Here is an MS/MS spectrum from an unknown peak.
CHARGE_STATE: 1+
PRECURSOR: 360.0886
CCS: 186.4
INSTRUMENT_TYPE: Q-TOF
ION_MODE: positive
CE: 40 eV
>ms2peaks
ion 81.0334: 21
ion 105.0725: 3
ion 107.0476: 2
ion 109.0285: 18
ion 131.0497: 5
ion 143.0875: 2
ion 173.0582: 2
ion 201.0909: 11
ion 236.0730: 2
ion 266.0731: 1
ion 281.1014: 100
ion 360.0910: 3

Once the [M+Na]+ adduct is accounted for, M = 360.0886 - 22.9892 = 337.0994 Da.
formula_candidates=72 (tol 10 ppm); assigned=C16H19NO5S; error=+2.9 ppm; rdbe=8
Explaining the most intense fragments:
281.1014 C15H16NNaO3+, loss of CH3O2S
109.0285 C6H5O2+, loss of C10H14NNaO3S
81.0334 C5H5O+, loss of C11H14NNaO4S
Which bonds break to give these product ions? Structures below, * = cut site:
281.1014 *Cc1ccc(C(=O)NCc2ccccc2OCC)o1
109.0285 *Cc1ccc(C(*)=O)o1
81.0334 *Cc1ccc(*)o1
Final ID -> CCOc1ccccc1CNC(=O)c1ccc(CS(C)(=O)=O)o1 | C16H19NO5S
